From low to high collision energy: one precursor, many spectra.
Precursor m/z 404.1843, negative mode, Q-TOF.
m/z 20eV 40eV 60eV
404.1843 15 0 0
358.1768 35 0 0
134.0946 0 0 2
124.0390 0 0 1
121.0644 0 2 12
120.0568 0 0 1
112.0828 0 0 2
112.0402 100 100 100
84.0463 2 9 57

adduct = [M+HCOO]-
formula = C19H25N3O4
smiles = CNC(=O)C1CC(=O)N(C2CN(C(=O)COc3cc(C)cc(C)c3)C2)C1
